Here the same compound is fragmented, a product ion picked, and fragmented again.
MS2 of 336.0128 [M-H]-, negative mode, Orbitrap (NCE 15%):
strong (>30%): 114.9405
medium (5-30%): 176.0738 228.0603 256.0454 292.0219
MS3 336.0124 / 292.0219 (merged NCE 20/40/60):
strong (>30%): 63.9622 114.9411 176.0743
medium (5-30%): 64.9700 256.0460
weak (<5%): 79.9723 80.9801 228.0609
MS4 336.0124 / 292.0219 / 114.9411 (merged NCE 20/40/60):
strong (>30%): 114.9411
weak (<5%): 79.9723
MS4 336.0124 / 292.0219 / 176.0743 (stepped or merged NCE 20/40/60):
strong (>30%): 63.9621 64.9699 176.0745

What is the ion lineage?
C12H15ClNO4S2-, minus CO2 gives C11H15ClNO2S2-, minus C7H15NO2S gives C4ClS-
C12H15ClNO4S2-, minus CO2 gives C11H15ClNO2S2-, minus C4HClS gives C7H14NO2S-
What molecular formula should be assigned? C12H16ClNO4S2. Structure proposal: CC1CC(C)CN(S(=O)(=O)c2cc(C(=O)O)c(Cl)s2)C1.
